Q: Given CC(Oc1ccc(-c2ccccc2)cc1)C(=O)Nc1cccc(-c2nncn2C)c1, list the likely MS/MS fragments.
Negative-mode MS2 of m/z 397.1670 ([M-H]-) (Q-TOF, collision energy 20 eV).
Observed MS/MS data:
strong (>30%): 325.1460 397.1674 169.0660
medium (5-30%): 174.0676 227.0936
